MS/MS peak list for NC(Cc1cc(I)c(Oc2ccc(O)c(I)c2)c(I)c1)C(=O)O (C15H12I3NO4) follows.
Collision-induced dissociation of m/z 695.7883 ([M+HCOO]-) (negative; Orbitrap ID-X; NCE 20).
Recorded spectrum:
72.0087   16 C2H2NO2-
126.9046   100 I-
632.7550   21 C15H8I3O4-
649.7820   61 C15H11I3NO4-
